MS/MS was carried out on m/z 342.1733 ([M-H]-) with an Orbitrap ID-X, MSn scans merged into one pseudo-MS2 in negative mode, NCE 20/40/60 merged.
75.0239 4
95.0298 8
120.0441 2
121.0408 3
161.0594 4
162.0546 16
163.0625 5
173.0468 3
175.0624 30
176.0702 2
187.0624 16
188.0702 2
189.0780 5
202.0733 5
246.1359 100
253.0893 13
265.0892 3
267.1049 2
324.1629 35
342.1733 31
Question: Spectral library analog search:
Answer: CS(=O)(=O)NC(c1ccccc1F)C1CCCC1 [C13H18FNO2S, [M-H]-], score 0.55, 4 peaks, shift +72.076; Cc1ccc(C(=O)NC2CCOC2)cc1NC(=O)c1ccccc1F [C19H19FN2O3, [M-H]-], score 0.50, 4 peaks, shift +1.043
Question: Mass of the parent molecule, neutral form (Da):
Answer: 343.1808
Question: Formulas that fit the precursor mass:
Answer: C14H27F2NO6 (-0.2 ppm), C18H22FN5O (-0.8 ppm), C15H28F3NO2S (+3.8 ppm); 18 CHNOPSFCl formulas within 5 ppm
Question: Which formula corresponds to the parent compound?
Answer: C18H22FN5O
Question: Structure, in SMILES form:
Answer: Cc1nc(N2CCN(C)CC2)nc(C)c1NC(=O)c1cccc(F)c1
